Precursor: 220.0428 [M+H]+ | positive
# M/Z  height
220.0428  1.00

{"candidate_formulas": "C5H8F3NO5 (+0.3 ppm), C11H9NO2S (+0.6 ppm), C9H3F2N5 (-0.6 ppm); 6 CHNOPSFCl formulas within 5 ppm", "formula": "C11H9NO2S", "precursor_ion": "C11H10NO2S+", "rdbe": "8", "instrument": "Orbitrap ID-X", "collision_energy": "NCE 20%"}
